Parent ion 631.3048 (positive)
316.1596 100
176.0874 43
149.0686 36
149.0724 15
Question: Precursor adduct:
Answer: [2M+H]+
Question: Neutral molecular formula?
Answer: C16H18FN5O
Question: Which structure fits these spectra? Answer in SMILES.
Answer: CCC(CNc1ccc2nnc(C)n2n1)Oc1ccccc1F
Question: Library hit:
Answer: N-[2-(2-fluorophenoxy)butyl]-3-methyl-[1,2,4]triazolo[4,3-b]pyridazin-6-amine
Question: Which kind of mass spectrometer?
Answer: Bruker timsTOF Pro 2
Question: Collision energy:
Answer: 60 eV
Question: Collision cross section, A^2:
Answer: 265.2
